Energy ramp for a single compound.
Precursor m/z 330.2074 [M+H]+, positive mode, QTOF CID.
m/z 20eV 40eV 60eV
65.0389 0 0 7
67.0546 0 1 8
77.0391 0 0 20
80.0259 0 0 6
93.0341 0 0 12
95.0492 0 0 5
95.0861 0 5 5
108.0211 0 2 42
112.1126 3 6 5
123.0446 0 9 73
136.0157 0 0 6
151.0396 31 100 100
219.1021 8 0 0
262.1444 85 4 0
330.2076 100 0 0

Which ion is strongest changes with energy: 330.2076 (C20H28NO3+) at the low end, 151.0396 (C8H7O3+) at the high end.
1. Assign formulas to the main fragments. 262.1444 C15H20NO3+, 151.0396 C8H7O3+, 123.0446 C7H7O2+, 93.0341 C6H5O+, 77.0391 C6H5+
2. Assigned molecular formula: C20H27NO3
3. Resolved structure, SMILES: COc1cc(C(=O)N2CCCC2C2CC2)ccc1OC1CCCC1
